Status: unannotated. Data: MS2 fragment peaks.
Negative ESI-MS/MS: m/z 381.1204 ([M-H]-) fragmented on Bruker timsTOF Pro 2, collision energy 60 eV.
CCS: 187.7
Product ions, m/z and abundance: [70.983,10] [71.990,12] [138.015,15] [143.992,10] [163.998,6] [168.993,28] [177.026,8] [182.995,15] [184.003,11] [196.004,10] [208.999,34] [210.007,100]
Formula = C17H20F2N4O2S
Smiles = Fc1ccc(-c2csc(NC(=O)CN(C)CC(=O)NC(C)C)n2)cc1F
